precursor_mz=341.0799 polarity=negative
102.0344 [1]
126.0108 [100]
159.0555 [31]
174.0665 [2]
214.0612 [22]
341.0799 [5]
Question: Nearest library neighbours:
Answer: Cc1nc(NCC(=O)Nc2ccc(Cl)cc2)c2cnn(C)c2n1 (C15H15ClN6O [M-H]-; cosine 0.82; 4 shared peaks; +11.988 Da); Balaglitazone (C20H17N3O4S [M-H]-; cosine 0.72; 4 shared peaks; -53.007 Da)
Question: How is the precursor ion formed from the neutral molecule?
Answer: [M-H]-
Question: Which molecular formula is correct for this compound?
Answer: C17H15ClN4O2
Question: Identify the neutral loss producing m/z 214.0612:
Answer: C6H6ClN
Question: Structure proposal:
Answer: Cn1nc(CNC(=O)Nc2ccccc2Cl)c2ccccc2c1=O
Question: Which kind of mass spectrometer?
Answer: Orbitrap ID-X
Question: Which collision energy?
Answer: 20% (normalized)
